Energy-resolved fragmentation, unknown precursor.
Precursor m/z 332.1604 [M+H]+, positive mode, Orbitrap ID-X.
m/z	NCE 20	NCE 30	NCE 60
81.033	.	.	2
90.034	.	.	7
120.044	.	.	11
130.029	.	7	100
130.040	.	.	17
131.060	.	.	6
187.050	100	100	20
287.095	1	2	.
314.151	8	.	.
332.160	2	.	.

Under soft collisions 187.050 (C10H7N2O2+) leads; under hard collisions 130.029 (C8H4NO+) leads.
1. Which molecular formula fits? C17H21N3O4
2. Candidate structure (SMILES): c1ccc(C(=O)N2CCC(O)(COC)CC2)c(-c2nc(C)no2)c1
